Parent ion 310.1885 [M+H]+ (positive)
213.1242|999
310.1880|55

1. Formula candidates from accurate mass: C13H28ClN3O3 (-2.3 ppm), C14H23N5O3 (+3.7 ppm), C12H20FN9 (-4.4 ppm), C14H23F4N3 (-5.1 ppm), C9H21F2N9O (-8.1 ppm); 14 CHNOPSFCl formulas within 10 ppm
2. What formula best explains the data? C14H23N5O3
3. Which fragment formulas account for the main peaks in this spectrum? 213.1242 C10H17N2O3+
4. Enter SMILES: CCc1nncn1CCNC(=O)N1CCC(C)(C(=O)O)CC1
5. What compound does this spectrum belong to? 1-{[2-(3-ethyl-4H-1,2,4-triazol-4-yl)ethyl]carbamoyl}-4-methylpiperidine-4-carboxylic acid
6. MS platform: Bruker timsTOF Pro 2
7. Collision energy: 20 eV
8. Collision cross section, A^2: 167.2
